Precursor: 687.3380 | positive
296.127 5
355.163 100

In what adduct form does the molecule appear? [2M+Na]+
Proposed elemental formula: C18H24N2O4
Formula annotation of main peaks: 355.163 C18H24N2NaO4+, 296.127 C16H19NNaO3+
What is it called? 2-[1-(3,3-dimethyl-2,3-dihydro-1-benzofuran-7-carbonyl)-3-hydroxypiperidin-3-yl]acetamide
Structure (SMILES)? CC1(C)COc2c(C(=O)N3CCCC(O)(CC(N)=O)C3)cccc21
Instrument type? Bruker timsTOF Pro 2
Energy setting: 20/40/60 eV combined
CCS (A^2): 251.7
